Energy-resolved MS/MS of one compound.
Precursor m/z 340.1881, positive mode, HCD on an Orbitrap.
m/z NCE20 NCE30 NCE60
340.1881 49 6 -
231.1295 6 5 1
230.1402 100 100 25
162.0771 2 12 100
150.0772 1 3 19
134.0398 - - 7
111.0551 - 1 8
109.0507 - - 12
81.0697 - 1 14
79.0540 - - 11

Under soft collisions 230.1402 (C12H16N5+) leads; under hard collisions 162.0771 (C7H8N5+) leads.
How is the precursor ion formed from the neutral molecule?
[M+H]+
Can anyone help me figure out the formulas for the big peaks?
230.1402 C12H16N5+, 162.0771 C7H8N5+, 150.0772 C6H8N5+, 81.0697 C6H9+, 79.0540 C6H7+
Formula:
C17H21N7O
Enter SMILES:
Cc1cc(OCC2CCN(c3cc(C)nc4ncnn34)CC2)ncn1
